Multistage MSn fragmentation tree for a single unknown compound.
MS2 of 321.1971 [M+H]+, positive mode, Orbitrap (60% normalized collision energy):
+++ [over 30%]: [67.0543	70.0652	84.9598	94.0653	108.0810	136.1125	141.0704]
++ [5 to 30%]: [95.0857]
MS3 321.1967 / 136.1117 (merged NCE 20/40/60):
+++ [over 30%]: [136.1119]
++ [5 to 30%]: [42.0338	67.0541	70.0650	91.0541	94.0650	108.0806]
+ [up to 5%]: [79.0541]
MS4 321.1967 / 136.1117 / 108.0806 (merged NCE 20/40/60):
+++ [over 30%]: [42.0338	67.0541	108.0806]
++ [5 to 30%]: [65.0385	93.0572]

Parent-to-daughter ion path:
C21H25N2O+, minus C12H11NO gives C9H14N+, minus C2H4 gives C7H10N+
Q: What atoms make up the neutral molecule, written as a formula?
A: C21H24N2O
Q: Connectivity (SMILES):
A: CC(=NNC(=O)Cc1cccc2ccccc12)C1CC2CCC1C2
